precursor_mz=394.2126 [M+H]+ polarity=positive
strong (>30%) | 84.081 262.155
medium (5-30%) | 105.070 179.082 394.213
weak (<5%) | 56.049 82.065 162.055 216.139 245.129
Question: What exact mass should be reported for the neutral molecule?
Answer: 393.2052
Question: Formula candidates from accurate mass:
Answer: C23H27N3O3 (+0.2 ppm), C15H29ClFN7O2 (-0.5 ppm), C18H28ClN7O (+2.4 ppm), C13H28FN9O2S (-4.4 ppm); 31 CHNOPSFCl formulas within 5 ppm
Question: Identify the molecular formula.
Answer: C23H27N3O3
Question: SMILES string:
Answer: O=C(NC1CCN(C(=O)CCc2ccccc2)CC1)c1cc(C2CC2)[nH]c(=O)c1
Question: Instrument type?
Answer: Orbitrap ID-X
Question: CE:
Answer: 30% (normalized)
